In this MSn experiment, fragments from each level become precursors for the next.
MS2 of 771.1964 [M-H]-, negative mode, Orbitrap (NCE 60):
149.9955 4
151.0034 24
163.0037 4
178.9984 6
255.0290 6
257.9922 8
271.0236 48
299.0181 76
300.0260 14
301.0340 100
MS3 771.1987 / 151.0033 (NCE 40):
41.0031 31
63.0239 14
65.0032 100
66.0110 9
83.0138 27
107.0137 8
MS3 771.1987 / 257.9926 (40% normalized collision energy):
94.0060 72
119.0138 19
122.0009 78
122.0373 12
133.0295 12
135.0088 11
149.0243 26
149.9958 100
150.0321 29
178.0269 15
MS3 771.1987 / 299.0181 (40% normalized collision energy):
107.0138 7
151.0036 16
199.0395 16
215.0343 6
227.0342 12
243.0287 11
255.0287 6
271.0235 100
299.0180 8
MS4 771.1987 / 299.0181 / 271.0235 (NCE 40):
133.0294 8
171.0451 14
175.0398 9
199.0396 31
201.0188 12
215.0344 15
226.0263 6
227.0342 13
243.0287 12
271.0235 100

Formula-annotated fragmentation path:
C33H39O21-, minus C18H32O14 gives C15H7O7-, minus CO gives C14H7O6-
formula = C33H40O21
class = Flavonoid glycosides
smiles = CC1OC(Oc2c(-c3ccc(O)c(O)c3)oc3cc(OC4OC(CO)C(O)C(O)C4O)cc(O)c3c2=O)C(O)C(O)C1OC1OC(CO)C(O)C(O)C1O
